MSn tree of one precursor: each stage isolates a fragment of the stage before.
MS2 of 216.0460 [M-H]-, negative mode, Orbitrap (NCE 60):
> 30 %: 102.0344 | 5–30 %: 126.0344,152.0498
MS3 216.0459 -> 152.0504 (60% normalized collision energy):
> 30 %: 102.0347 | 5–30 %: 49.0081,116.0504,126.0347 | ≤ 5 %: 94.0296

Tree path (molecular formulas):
C12H7FNO2- -(CHFO2)-> C11H6N-
Question: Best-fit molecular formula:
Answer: C12H8FNO2
Question: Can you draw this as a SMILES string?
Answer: O=C(O)c1ccc(-c2ccncc2)c(F)c1
